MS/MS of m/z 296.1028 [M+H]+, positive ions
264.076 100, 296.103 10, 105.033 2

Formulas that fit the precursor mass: C8H14F5N3O3 (0.0 ppm), C14H15F2N3S (+0.2 ppm), C16H13N3O3 (-0.6 ppm), C10H18ClF4NO2 (-2.4 ppm), C9H13N9OS (-2.9 ppm); 19 CHNOPSFCl formulas within 5 ppm. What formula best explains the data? C16H13N3O3. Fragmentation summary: 264.076 C15H10N3O2+. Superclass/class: Benzene and substituted derivatives / Benzophenones. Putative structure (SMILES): c1cccc(C(=O)c2ccc3nc(NC(=O)OC)[nH]c3c2)c1. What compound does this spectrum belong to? mebendazole. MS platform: Orbitrap ID-X. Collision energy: 30% (normalized).
